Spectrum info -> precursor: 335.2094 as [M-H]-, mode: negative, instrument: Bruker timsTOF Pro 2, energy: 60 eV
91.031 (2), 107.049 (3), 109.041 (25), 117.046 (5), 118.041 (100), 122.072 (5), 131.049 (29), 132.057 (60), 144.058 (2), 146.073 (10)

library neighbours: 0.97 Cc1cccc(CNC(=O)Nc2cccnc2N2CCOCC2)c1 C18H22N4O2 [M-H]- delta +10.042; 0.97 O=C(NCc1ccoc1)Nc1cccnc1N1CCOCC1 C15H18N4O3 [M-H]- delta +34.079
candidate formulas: C17H28N4O3 (+1.6 ppm), C12H29ClN8O (+4.1 ppm), C15H25FN8 (-5.8 ppm), C17H31ClF2N2 (+6.8 ppm), C14H32N4O3S (-8.4 ppm); 19 CHNOPSFCl formulas within 10 ppm
formula: C17H28N4O3
fragments: 132.057 C7H6N3-, 118.041 C6H4N3-, 109.041 C5H5N2O-
smiles: CC(C)C(COCC)NC(=O)Nc1cccnc1N1CCOCC1
